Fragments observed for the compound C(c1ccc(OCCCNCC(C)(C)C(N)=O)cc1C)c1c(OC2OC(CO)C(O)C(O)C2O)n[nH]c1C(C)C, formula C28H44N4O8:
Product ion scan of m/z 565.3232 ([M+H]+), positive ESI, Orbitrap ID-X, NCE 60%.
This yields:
| m/z | intensità | assegnazione |
| --- | --- | --- |
| 44.0494 | 8 | C2H6N+ |
| 70.0649 | 2 | C4H8N+ |
| 124.0631 | 3 | C6H8N2O+ |
| 139.0866 | 100 | C7H11N2O+ |
| 178.1228 | 5 | C11H16NO+ |
| 273.1607 | 5 | C16H21N2O2+ |
